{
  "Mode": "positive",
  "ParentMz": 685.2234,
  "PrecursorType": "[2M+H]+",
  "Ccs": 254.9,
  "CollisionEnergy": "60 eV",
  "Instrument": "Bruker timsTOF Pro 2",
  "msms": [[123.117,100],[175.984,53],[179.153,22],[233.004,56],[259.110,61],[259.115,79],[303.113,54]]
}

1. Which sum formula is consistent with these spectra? C15H22N2O3S2
2. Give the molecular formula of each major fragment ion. 259.110 C11H19N2O3S+, 233.004 C7H9N2O3S2+, 123.117 C9H15+
3. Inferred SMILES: CC(C)(C)C1=CCN(C(=O)CNS(=O)(=O)c2cccs2)CC1
